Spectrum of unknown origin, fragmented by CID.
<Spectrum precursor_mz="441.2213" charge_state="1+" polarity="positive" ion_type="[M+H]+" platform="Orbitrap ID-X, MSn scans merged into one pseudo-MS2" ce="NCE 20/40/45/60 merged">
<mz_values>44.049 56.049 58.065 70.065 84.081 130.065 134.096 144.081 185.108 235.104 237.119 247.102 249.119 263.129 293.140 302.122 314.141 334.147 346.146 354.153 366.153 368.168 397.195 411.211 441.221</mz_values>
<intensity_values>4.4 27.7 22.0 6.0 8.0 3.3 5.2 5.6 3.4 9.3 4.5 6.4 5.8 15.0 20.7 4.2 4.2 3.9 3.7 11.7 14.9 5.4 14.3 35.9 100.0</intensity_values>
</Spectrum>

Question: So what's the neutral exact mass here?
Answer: 440.2136
Question: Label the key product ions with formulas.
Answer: 411.211 C22H25F2N6+; 58.065 C3H8N+; 56.049 C3H6N+
Question: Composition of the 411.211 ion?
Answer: C22H25F2N6+
Question: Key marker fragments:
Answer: 84.081 = tetrahydropyridinium (piperidine type), 70.065 = pyrrolinium (proline/pyrrolidine immonium)
Question: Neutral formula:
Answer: C23H26F2N6O
Question: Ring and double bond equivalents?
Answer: 13
Question: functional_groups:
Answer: tertiary amine; nitrile; pyridine; piperidine; pyrrolidine
Question: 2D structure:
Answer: C1CC(c2cc(Nc3cc(C#N)ccn3)nc(N3CCC(F)(F)C3)c2)CCN1C1COC1
